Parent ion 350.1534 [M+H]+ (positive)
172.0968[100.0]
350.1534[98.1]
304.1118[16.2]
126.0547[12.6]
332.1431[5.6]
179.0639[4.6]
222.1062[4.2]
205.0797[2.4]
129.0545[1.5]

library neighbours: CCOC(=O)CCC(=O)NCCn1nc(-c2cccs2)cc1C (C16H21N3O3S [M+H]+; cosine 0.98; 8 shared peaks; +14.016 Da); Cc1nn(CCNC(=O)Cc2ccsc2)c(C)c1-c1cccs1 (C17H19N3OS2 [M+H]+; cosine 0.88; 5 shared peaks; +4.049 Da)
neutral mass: 349.1460
candidate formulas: C17H23N3O3S (+0.3 ppm), C13H27F3NO2PS (+2.6 ppm), C12H24ClN7OS (+2.8 ppm), C14H24FN3O4S (-3.0 ppm), C14H21F6NO2 (-4.4 ppm); 33 CHNOPSFCl formulas within 5 ppm
formula: C17H23N3O3S
precursor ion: C17H24N3O3S+
fragments: 304.1118 C15H18N3O2S+, 172.0968 C8H14NO3+, 126.0547 C6H8NO2+
rdbe: 8
groups: ester, amide, thiophene, pyrazole
smiles: C(Cn1nc(C)c(-c2ccsc2)c1C)NC(=O)CCC(=O)OCC
instrument: Orbitrap ID-X
collision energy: 20% (normalized)
